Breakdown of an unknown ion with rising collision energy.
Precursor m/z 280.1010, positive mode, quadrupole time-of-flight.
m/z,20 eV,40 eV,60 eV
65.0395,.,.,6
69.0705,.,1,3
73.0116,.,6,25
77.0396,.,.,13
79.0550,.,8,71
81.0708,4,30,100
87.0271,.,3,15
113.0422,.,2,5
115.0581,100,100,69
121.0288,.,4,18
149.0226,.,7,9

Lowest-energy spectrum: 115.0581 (C6H11S+) on top. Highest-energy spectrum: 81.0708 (C6H9+) on top.
adduct: [M+H]+
fragments: 121.0288 C7H5O2+; 115.0581 C6H11S+; 87.0271 C4H7S+; 81.0708 C6H9+; 79.0550 C6H7+; 77.0396 C6H5+; 73.0116 C3H5S+
formula: C14H17NO3S
smiles: CC1(CNC(=O)c2cccc(C(=O)O)c2)CCCS1
name: 3-{[(2-methylthiolan-2-yl)methyl]carbamoyl}benzoic acid
